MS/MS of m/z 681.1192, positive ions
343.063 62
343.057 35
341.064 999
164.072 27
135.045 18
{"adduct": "[2M+H]+", "formula": "C14H16N2O4S2", "smiles": "CNS(=O)(=O)c1ccc(CNC(=O)c2cccc(OC)c2)s1", "instrument": "Bruker timsTOF Pro 2", "collision_energy": "20 eV", "ccs": "232.5"}
